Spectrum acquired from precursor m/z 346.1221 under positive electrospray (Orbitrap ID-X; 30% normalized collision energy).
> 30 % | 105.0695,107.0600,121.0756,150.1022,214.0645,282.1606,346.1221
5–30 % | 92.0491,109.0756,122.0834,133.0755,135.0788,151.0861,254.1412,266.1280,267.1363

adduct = [M+H]+
formula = C17H19N3O3S
smiles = c1cc2c(cc1NC(=O)C(C)c1ccccc1)N(C)S(=O)(=O)N2C
